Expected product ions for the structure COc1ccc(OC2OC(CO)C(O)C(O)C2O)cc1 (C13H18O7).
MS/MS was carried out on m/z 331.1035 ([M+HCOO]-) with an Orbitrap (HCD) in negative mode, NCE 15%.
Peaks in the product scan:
44.9976	100
161.0446	34
285.0970	16
331.1025	5
113.0237	3
101.0237	2
